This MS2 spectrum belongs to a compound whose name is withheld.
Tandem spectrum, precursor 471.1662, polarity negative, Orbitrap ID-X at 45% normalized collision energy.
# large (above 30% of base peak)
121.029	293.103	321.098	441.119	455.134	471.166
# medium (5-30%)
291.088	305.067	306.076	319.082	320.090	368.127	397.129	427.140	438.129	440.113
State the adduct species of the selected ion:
[M-H]-
What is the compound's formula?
C26H24N4O5
Please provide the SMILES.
CNc1nc(-c2cccc(NC(=O)c3ccc(C(=O)OC)cc3)c2)c2cc(OC)c(OC)cc2n1
Title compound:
Lotamilast
